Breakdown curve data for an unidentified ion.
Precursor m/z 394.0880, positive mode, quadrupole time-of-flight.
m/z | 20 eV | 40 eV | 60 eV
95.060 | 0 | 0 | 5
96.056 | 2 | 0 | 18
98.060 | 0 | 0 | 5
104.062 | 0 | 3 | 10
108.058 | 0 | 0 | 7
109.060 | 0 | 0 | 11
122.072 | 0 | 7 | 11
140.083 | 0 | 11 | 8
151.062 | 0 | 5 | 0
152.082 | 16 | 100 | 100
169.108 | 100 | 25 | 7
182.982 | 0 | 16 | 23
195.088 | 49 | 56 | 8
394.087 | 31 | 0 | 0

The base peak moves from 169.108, C7H13N4O+, at the lowest energy to 152.082, C7H10N3O+, at the highest.
Determine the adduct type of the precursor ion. [M+H]+
Product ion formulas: 195.088 C8H11N4O2+; 182.982 C8H8Br+; 169.108 C7H13N4O+; 152.082 C7H10N3O+; 140.083 C6H10N3O+; 122.072 C6H8N3+; 104.062 C8H8+; 96.056 C4H6N3+
So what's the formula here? C16H20BrN5O2
Give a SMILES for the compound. Cc1cc(CNC(=O)NCc2nnc3n2CCOCC3)ccc1Br
